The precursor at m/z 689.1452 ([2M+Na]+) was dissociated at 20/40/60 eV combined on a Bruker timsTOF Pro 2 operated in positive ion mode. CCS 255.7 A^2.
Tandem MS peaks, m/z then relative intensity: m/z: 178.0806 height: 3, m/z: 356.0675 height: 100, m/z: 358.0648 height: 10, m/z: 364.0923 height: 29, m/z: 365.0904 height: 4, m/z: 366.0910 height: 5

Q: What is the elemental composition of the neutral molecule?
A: C15H15N3O4S
Q: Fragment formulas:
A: 356.0675 C15H15N3NaO4S+
Q: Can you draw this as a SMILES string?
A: CN(C)S(=O)(=O)c1ccc(=O)n(Cc2nc3ccccc3o2)c1
